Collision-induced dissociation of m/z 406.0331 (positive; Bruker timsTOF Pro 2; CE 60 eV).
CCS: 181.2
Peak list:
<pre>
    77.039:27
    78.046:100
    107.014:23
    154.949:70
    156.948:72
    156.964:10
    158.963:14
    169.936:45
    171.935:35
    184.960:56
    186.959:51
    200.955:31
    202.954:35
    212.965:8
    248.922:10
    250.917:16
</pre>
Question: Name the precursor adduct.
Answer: [M+H]+
Question: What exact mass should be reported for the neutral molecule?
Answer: 405.0246
Question: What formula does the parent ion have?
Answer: C15H21BrNO5S+
Question: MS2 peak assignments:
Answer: 248.922 C7H6BrO3S+, 184.960 C7H6BrO+, 169.936 C6H3BrO+, 156.964 C6H6Br+, 154.949 C6H4Br+, 107.014 C6H3O2+, 78.046 C6H6+, 77.039 C6H5+
Question: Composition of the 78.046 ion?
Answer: C6H6+
Question: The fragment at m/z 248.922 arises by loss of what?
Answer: C8H15NO2
Question: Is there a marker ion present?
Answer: 77.039 = phenyl
Question: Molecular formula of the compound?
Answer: C15H20BrNO5S
Question: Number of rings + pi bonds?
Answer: 6
Question: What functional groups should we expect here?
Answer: ester, methoxy, sulfonamide, benzene ring, piperidine, aryl bromide
Question: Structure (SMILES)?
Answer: CCOC(=O)C1CCCN(S(=O)(=O)c2ccc(Br)c(OC)c2)C1
